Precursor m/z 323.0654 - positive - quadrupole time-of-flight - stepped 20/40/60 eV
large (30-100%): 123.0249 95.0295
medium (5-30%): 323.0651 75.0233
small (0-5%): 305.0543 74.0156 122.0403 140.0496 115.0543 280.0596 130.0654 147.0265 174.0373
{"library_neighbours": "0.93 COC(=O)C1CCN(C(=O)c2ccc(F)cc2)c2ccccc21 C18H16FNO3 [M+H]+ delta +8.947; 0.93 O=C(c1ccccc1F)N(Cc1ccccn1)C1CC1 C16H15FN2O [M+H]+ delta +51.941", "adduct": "[M+H]+", "formula": "C18H11FN2OS", "smiles": "N#Cc1cc(-c2ccccc2)sc1NC(=O)c1ccc(F)cc1", "name": "N-(3-cyano-5-phenylthiophen-2-yl)-4-fluorobenzamide"}
